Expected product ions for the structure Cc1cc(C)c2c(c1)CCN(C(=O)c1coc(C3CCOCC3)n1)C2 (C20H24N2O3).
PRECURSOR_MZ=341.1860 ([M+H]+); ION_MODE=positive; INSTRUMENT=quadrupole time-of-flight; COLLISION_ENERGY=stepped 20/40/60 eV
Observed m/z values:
strong (>30%): 341.187 [C20H25N2O3+]
medium (5-30%): 94.066 [C6H8N+] 105.070 [C8H9+] 122.060 [C7H8NO+] 130.078 [C10H10+] 145.102 [C11H13+] 150.056 [C8H8NO2+] 152.071 [C8H10NO2+] 160.112 [C11H14N+] 180.066 [C9H10NO3+] 323.176 [C20H23N2O2+]
weak (<5%): 77.039 [C6H5+] 106.066 [C7H8N+] 115.055 [C9H7+] 117.070 [C9H9+] 124.076 [C7H10NO+] 128.062 [C10H8+] 129.070 [C10H9+] 134.061 [C8H8NO+] 162.056 [C9H8NO2+]
